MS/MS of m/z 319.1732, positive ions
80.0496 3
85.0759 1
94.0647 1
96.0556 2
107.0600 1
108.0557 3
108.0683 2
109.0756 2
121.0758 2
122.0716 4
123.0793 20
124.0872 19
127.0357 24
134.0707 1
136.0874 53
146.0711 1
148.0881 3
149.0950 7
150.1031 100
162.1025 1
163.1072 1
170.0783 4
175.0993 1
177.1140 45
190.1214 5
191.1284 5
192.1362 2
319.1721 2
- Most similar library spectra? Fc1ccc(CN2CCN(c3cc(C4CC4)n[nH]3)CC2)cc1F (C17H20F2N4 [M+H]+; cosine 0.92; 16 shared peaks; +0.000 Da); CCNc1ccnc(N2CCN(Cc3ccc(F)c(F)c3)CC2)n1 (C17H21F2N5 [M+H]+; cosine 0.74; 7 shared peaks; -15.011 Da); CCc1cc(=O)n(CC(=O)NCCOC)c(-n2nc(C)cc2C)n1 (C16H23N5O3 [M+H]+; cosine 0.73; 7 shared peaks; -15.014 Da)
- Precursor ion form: [M+H]+
- What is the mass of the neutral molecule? 318.1656
- Formula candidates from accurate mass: C17H20F2N4 (+1.0 ppm), C11H22F4N4O2 (-6.2 ppm), C10H23N8O2P (-7.0 ppm), C11H23ClN8O (-7.6 ppm); 29 CHNOPSFCl formulas within 10 ppm
- Determine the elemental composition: C17H20F2N4
- formula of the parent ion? C17H21F2N4+
- Structure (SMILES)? Fc1cccc(F)c1CN1CCN(c2cc(C3CC3)n[nH]2)CC1
- Which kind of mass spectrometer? Bruker timsTOF Pro 2
- CE: 40 eV
- Collision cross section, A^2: 172.6
